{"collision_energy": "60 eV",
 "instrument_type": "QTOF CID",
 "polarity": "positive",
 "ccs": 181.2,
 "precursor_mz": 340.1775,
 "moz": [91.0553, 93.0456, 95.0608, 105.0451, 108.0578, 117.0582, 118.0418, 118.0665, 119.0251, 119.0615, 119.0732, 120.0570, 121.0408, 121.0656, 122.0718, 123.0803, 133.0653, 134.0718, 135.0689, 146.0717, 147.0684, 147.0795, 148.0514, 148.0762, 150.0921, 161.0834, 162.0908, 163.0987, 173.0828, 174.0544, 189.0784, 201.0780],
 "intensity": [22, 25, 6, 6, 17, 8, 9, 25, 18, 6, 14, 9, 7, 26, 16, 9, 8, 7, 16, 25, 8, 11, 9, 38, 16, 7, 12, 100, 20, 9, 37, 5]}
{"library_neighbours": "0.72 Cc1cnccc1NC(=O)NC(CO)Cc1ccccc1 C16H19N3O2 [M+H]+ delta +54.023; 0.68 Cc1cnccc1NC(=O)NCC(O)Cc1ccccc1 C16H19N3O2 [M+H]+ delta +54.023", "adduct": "[M+H]+", "candidate_formulas": "C18H21N5O2 (+2.1 ppm), C15H25N5O2S (-7.9 ppm), C23H21N3 (-9.8 ppm); 33 CHNOPSFCl formulas within 10 ppm", "formula": "C18H21N5O2", "precursor_ion": "C18H22N5O2+", "fragments": "189.0784 C9H9N4O+; 163.0987 C8H11N4+; 148.0762 C9H10NO+", "smiles": "COc1cccc(CC(N)C(=O)Nc2cnc3c(c2)c(C)nn3C)c1"}
